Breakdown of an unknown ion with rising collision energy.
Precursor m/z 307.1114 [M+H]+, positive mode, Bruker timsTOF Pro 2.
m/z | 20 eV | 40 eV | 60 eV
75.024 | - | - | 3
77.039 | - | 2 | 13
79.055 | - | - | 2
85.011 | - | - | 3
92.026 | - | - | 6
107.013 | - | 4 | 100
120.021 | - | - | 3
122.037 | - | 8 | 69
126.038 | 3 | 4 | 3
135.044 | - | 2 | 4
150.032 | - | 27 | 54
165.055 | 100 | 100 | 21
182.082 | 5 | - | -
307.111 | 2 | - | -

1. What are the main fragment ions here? 165.055 C9H9O3+; 150.032 C8H6O3+; 122.037 C7H6O2+; 77.039 C6H5+
2. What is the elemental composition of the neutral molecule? C15H18N2O3S
3. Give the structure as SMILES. COc1cccc(OC)c1C(=O)NC(C)c1csc(C)n1
